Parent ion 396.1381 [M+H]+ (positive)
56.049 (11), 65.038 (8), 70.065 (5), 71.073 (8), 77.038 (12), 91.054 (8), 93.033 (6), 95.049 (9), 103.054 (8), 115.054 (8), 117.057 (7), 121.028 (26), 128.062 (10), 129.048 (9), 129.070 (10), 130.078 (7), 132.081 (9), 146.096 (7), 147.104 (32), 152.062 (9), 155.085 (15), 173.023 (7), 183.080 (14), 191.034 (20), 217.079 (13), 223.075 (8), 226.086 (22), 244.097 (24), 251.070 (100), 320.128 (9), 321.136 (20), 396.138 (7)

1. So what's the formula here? C21H21N3O3S
2. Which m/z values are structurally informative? 91.054 = benzyl/tropylium, 77.038 = phenyl
3. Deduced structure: CCC(CC(c1ccccc1)c1c(O)c2ccccc2oc1=O)=NNC(N)=S
4. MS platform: Orbitrap ID-X, MSn scans merged into one pseudo-MS2
5. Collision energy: stepped or merged NCE 20/30/40/60
